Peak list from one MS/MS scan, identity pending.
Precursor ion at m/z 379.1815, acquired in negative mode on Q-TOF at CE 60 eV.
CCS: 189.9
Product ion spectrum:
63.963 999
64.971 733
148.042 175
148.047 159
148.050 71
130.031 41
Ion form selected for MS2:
[M-H]-
Top-ranked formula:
C18H28N4O3S
SMILES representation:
C1CCC(NS(=O)(=O)C2CCCN(C(=O)c3cccnc3N(C)C)C2)C1
